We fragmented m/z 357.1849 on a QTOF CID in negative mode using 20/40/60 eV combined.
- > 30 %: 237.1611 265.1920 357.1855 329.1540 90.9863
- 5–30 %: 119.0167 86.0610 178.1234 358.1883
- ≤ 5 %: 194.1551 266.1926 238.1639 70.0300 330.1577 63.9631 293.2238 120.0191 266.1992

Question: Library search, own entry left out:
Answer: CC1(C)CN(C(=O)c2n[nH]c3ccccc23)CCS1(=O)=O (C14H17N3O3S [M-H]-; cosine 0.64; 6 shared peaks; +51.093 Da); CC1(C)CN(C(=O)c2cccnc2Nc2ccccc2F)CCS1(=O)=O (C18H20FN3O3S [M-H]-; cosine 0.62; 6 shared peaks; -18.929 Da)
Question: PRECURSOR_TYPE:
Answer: [M-H]-
Question: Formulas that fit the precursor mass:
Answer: C17H30N2O4S (-1.3 ppm), C15H24F2N6O2 (-2.0 ppm), C18H26N6S (-5.0 ppm); 53 CHNOPSFCl formulas within 10 ppm
Question: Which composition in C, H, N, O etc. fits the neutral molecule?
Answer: C17H30N2O4S
Question: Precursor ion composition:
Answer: C17H29N2O4S-
Question: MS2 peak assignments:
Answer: 329.1540 C15H25N2O4S-, 265.1920 C15H25N2O2-, 237.1611 C13H21N2O2-
Question: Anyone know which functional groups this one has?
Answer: amide, sulfone
Question: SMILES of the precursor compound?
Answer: CCCC(=O)NCC1CCC(CNC(=O)C2CCCS2(=O)=O)CC1
